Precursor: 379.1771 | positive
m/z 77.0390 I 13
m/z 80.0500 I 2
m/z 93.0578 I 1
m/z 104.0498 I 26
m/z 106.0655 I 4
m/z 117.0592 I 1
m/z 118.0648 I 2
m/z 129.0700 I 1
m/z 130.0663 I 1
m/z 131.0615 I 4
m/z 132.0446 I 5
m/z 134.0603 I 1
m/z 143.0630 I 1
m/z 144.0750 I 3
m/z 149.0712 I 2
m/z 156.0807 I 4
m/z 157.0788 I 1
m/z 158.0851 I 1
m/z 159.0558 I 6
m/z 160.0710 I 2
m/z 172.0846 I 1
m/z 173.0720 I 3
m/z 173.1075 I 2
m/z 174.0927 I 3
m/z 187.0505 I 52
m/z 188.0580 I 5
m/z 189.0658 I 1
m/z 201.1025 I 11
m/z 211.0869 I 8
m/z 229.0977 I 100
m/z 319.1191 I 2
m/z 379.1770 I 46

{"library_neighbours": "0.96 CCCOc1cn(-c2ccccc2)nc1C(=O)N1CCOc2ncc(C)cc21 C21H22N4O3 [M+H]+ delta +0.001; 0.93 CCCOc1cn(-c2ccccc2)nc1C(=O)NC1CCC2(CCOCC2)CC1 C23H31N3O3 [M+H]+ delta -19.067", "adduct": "[M+H]+", "candidate_formulas": "C14H27F4N2O3P (+0.7 ppm), C21H22N4O3 (+1.7 ppm), C10H24F2N6O7 (+6.3 ppm), C19H32Cl2O3 (-8.0 ppm); 88 CHNOPSFCl formulas within 10 ppm", "formula": "C21H22N4O3", "smiles": "CCCOc1cn(-c2ccccc2)nc1C(=O)N1CC(C)Oc2ncccc21", "name": "3-{3-methyl-1H,2H,3H-pyrido[2,3-b][1,4]oxazine-1-carbonyl}-1-phenyl-4-propoxy-1H-pyrazole", "instrument": "Bruker timsTOF Pro 2", "collision_energy": "stepped 20/40/60 eV", "ccs": "198.6"}
